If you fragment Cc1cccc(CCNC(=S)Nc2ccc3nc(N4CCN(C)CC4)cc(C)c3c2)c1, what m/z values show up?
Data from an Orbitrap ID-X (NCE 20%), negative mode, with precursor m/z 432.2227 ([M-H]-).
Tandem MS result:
mz,intensity,formula
255.1602,999,C15H19N4-
432.2216,582,C25H30N5S-
280.1558,160,
57.9750,119,CNS-
314.1429,93,C16H20N5S-
